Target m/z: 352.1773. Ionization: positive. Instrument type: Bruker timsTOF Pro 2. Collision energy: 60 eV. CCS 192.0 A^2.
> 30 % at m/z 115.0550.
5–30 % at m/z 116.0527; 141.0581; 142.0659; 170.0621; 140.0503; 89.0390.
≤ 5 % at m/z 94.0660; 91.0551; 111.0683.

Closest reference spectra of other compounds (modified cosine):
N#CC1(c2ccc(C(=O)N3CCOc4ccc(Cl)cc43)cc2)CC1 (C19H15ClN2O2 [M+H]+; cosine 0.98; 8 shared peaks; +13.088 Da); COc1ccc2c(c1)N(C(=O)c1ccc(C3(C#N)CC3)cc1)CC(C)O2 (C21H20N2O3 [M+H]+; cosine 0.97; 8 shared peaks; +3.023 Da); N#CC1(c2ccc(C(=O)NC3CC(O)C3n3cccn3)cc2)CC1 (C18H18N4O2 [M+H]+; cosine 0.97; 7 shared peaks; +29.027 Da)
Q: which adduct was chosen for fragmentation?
[M+H]+
What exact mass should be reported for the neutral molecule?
351.1695
Formulas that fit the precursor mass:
C13H26ClF4N3O (-0.1 ppm), C19H21N5O2 (+1.4 ppm), C16H25ClF3N3 (+3.2 ppm), C14H21F4N5O (+5.1 ppm), C14H19F2N9 (-8.9 ppm); 40 CHNOPSFCl formulas within 10 ppm
Formula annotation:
C19H21N5O2
Fragment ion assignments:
142.0659 C10H8N+, 141.0581 C10H7N+, 115.0550 C9H7+
What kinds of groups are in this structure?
amide; methoxy; nitrile; benzene ring; pyrrolidine
Any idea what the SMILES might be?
COC1CN(C(=O)c2ccc(C3(C#N)CC3)cc2)CC1c1cn(C)nn1
